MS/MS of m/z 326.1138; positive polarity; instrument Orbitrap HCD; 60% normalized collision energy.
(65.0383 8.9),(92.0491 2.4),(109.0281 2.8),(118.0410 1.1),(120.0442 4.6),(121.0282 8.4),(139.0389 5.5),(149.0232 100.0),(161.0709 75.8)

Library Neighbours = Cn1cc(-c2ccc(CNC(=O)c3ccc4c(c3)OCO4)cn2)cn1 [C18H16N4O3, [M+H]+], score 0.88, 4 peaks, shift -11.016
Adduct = [M+H]+
Formula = C17H15N3O4
Fragments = 161.0709 C9H9N2O+, 149.0232 C8H5O3+, 121.0282 C7H5O2+, 120.0442 C7H6NO+, 65.0383 C5H5+
Smiles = Cn1nc(CNC(=O)c2ccc3c(c2)OCO3)cc1-c1ccco1
